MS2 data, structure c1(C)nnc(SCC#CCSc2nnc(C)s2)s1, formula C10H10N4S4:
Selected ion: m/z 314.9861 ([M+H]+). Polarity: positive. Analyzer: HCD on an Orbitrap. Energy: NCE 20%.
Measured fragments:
| m/z | rel. int. | ion |
|---|---|---|
| 183.005 | 999 | C7H7N2S2+ |
| 214.977 | 278 | C7H7N2S3+ |
| 184.013 | 96 | C7H8N2S2+ |
| 142.986 | 87 |  |
| 139.032 | 36 |  |
| 107.060 | 25 |  |
